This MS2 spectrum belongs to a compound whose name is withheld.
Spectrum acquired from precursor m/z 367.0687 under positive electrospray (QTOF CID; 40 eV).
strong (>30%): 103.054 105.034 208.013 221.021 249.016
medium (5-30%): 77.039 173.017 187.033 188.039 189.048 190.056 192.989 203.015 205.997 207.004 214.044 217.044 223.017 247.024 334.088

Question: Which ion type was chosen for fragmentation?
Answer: [M+H]+
Question: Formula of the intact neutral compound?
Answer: C18H14N4OS2
Question: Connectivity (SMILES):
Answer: s1c2c(c3c(SCc4nnc(-c5ccccc5)o4)ncnc13)CCC2
